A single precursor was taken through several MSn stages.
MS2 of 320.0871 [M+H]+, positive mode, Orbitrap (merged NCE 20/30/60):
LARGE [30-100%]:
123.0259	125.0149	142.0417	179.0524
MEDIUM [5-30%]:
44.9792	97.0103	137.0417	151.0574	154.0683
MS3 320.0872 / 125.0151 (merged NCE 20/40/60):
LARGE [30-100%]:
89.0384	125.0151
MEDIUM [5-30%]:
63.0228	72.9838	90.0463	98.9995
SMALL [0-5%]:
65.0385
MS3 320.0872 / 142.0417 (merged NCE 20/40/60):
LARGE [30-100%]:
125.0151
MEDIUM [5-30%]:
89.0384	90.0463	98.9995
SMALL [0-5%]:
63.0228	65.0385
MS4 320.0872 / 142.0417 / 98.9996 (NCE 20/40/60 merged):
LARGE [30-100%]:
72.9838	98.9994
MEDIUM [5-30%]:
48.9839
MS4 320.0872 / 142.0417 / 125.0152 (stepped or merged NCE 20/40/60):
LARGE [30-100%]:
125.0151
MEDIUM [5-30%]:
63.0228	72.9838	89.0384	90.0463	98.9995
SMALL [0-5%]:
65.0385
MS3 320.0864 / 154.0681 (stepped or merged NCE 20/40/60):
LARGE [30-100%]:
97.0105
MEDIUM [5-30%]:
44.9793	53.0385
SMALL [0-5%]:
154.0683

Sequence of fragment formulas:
C17H19ClNOS+, minus C10H13NOS gives C7H6Cl+
C17H19ClNOS+, minus C10H10OS gives C7H9ClN+, minus C2H5N gives C5H4Cl+
C17H19ClNOS+, minus C10H10OS gives C7H9ClN+, minus H3N gives C7H6Cl+
C17H19ClNOS+, minus C9H7ClO gives C8H12NS+
- Assigned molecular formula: C17H18ClNOS
- Name: N-(2-chlorobenzyl)-3-[(4-methylphenyl)sulfanyl]propanamide
- SMILES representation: Cc1ccc(SCCC(=O)NCc2ccccc2Cl)cc1
